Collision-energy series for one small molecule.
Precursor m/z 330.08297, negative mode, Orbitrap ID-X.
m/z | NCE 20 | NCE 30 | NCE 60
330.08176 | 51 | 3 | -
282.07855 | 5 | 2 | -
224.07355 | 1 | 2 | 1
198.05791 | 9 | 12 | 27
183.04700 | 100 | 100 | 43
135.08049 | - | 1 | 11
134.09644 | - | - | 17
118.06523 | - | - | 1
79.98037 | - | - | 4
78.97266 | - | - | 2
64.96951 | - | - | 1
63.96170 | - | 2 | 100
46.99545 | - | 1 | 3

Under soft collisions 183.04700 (C9H11O2S-) leads; under hard collisions 63.96170 (O2S-) leads.
Adduct:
[M-H]-
Annotate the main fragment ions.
198.05791 C9H12NO2S-, 183.04700 C9H11O2S-, 63.96170 O2S-
State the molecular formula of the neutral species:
C14H21NO4S2
So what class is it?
Amino acids, peptides, and analogues
What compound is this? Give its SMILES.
CSCCC(NS(=O)(=O)c1ccc(C(C)C)cc1)C(=O)O
